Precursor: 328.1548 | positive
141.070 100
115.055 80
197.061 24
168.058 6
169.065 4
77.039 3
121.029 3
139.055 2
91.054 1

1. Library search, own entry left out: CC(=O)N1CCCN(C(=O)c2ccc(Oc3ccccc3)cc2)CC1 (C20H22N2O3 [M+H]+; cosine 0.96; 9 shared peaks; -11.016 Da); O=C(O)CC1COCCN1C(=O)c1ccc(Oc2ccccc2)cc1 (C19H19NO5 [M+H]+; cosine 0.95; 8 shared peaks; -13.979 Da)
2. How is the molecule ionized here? [M+H]+
3. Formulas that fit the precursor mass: C19H21NO4 (+1.4 ppm), C13H30NO2PS2 (+6.0 ppm), C16H25NO4S (-8.9 ppm), C14H19F2N5O2 (-9.7 ppm); 39 CHNOPSFCl formulas within 10 ppm
4. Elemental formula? C19H21NO4
5. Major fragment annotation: 197.061 C13H9O2+; 169.065 C12H9O+; 168.058 C12H8O+; 141.070 C11H9+; 77.039 C6H5+
6. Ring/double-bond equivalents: 10
7. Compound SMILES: COC1CC(CO)N(C(=O)c2ccc(Oc3ccccc3)cc2)C1
8. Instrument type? Bruker timsTOF Pro 2
9. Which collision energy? 60 eV
10. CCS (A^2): 182.5
